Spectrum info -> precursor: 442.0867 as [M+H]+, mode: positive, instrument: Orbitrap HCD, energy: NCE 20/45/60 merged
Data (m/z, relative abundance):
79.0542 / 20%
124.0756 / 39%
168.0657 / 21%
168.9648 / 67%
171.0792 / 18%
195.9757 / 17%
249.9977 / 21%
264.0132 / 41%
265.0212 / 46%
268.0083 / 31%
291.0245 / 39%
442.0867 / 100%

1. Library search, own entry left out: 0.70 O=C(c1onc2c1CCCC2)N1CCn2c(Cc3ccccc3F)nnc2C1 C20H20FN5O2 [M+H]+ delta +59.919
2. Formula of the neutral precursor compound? C20H20BrN5O2
3. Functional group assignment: amide; benzene ring; aryl bromide
4. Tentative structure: O=C(c1noc2c1CCCC2)N1CCn2c(Cc3cccc(Br)c3)nnc2C1
